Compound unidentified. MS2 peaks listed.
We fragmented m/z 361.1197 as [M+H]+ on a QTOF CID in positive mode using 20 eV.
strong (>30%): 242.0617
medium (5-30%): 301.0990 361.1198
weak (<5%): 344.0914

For [M+H]+ the neutral molecule weighs 361.1197 - 1.0073 = 360.1124.
Mass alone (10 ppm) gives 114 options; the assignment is C18H17FN2O5, error +0.8 ppm, RDBE 11.
Assigned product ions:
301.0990 C16H14FN2O3+, loss of C2H4O2
242.0617 C14H9FNO2+, loss of C4H9NO3
Possible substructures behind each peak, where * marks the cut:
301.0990 *C(O)CNC(=O)c1cccc(NC(=O)c2ccc(F)cc2)c1
242.0617 *C(=O)c1cccc(NC(=O)c2ccc(F)cc2)c1
This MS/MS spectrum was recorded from N(C(=O)c1ccc(F)cc1)c1cccc(C(=O)NCC(O)C(=O)OC)c1, which has the formula C18H17FN2O5.
